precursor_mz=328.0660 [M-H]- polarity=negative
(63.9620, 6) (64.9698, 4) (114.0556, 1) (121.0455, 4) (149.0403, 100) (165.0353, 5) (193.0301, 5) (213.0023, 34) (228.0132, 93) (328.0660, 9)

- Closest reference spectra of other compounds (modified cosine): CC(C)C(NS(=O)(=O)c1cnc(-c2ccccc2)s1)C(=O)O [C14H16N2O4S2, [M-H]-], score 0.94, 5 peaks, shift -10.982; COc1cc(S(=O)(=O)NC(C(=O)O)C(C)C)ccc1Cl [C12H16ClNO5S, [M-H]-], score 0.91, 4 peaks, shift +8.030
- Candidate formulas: C14H16FNO5S (-0.1 ppm), C10H21ClN3O3PS (+0.9 ppm), C13H14F2N3O3P (-2.5 ppm), C8H17FN5O4PS (+3.0 ppm); 33 CHNOPSFCl formulas within 5 ppm
- Which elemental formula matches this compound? C14H16FNO5S
- Moieties: carboxylic acid; sulfonamide; benzene ring; furan; aryl fluoride
- Report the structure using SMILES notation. Cc1c(S(=O)(=O)NC(C(=O)O)C(C)C)oc2ccc(F)cc12
- MS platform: Orbitrap ID-X
- Energy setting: NCE 30%
